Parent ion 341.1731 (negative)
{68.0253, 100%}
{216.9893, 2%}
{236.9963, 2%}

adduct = [M-H]-
candidate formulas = C17H22N6O2 (-0.1 ppm), C19H25F3O2 (-0.8 ppm), C9H24ClFN10O (-1.0 ppm), C14H23FN6O3 (-3.5 ppm), C14H28F2N2O3S (+4.4 ppm); 22 CHNOPSFCl formulas within 5 ppm
formula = C17H22N6O2
fragments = 68.0253 C2H2N3-
smiles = NC(=O)C1CCCN(c2ccc(C(=O)NCCn3cncn3)cc2)C1
instrument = Orbitrap ID-X
collision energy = NCE 30
